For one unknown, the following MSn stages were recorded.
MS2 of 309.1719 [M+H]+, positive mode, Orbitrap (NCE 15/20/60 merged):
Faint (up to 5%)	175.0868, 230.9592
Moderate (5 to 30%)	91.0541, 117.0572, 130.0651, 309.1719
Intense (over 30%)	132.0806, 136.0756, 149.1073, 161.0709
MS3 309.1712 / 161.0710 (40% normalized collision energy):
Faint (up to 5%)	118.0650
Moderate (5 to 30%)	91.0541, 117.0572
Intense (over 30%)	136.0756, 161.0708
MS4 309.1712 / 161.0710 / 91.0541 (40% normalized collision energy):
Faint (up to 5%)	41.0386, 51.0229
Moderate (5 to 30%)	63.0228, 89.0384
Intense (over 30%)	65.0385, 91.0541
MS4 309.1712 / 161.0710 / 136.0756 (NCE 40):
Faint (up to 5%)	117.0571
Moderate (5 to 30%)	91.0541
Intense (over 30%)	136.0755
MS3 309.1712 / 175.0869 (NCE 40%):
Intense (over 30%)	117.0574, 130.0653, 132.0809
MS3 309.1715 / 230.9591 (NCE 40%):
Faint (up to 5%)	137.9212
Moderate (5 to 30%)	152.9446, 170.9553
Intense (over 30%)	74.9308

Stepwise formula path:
C18H21N4O+, minus C9H12N2 gives C9H9N2O+
C18H21N4O+, minus C8H10N2 gives C10H11N2O+
- Candidate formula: C18H20N4O
- Molecular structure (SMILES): O=C(Nc1ccc2c(n1)CCC2)NC(c1ccccn1)C1CC1
